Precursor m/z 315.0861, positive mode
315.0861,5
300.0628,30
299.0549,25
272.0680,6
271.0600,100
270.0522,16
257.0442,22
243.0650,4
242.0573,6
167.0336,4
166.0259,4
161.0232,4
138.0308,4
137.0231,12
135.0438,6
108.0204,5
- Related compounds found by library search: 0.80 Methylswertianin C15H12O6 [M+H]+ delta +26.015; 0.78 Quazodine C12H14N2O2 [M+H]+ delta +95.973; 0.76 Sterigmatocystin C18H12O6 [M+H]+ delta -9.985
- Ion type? [M+H]+
- Exact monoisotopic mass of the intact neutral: 314.0790
- Give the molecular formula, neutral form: C17H14O6
- Which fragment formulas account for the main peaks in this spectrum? 300.0628 C16H12O6+, 299.0549 C16H11O6+, 272.0680 C15H12O5+, 271.0600 C15H11O5+, 270.0522 C15H10O5+, 257.0442 C14H9O5+, 242.0573 C14H10O4+, 108.0204 C6H4O2+
- Key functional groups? phenol; methoxy; benzene ring
- Structural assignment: COc1cc(OC)c2c(=O)cc(-c3ccc(O)c(O)c3)oc2c1
- Library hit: 5,7-Dimethoxyluteolin
- Instrument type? Orbitrap ID-X
- Which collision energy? NCE 60%
